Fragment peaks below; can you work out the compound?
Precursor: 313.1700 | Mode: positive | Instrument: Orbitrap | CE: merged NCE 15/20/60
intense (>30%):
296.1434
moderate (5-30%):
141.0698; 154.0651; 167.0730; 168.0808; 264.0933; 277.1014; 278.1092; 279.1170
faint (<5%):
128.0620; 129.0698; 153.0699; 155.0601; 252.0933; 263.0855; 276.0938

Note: [M+H]+ assumed; M = 313.1700 - 1.0073 = 312.1627 Da.
Q: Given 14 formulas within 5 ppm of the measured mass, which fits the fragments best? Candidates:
C22H20N2 +0.2 ppm, 74%
C11H25FN4O3S -1.3 ppm, 66%
C12H18F2N8 +1.5 ppm, 62%
C14H24N4O2S +2.3 ppm, 52%
Taking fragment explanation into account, C22H20N2 ranks highest (+0.2 ppm; RDBE 14).
Explaining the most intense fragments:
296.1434 C22H18N+, loss of ammonia (H3N)
279.1170 C22H15+, loss of H6N2
278.1092 C22H14+, loss of H7N2
168.0808 C12H10N+, loss of C10H11N
141.0698 C11H9+, loss of C11H12N2
Possible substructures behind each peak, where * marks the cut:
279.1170 *C(c1cccc2ccccc12)C(*)c1cccc2ccccc12
278.1092 *C(c1cccc2ccccc12)C(*)c1cccc2ccccc12
Annotated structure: (1R,2R)-1,2-Di(naphthalen-1-yl)ethane-1,2-diamine (C22H20N2), NC(c1cccc2ccccc12)C(N)c1cccc2ccccc12
